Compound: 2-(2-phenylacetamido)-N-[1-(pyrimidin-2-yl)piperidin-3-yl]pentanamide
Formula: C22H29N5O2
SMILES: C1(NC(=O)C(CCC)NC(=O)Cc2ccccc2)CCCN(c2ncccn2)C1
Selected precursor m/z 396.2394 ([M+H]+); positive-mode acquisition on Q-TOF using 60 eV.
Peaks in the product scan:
72.0816 7 <C4H10N+>,
79.0298 3 <C4H3N2+>,
91.0551 21 <C7H7+>,
96.0563 3 <C4H6N3+>,
108.0566 31 <C5H6N3+>,
134.0724 61 <C7H8N3+>,
160.0880 3 <C9H10N3+>,
162.1038 100 <C9H12N3+>
